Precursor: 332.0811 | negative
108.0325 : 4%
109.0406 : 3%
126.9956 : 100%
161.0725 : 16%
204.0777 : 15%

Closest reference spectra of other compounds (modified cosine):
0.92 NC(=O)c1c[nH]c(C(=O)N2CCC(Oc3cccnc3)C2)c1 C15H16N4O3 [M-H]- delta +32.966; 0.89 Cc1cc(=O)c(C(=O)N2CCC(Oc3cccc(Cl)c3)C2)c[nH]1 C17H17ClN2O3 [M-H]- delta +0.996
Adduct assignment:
[M-H]-
Molecular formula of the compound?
C16H16ClN3O3
What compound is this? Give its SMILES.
NC(=O)c1c[nH]c(C(=O)N2CCC(Oc3cccc(Cl)c3)C2)c1
Which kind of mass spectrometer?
Bruker timsTOF Pro 2
Collision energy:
40 eV
CCS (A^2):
185.7
